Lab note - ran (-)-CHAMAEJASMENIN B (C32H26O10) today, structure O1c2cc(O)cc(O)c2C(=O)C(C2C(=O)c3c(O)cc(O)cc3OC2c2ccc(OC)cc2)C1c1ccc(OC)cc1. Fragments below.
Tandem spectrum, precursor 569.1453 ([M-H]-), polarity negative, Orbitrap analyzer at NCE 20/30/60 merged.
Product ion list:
125.024:100 57.034:14 151.003:10 443.112:7 325.069:6 322.047:6 107.014:5 83.014:4 65.003:4 307.024:4 569.141:3
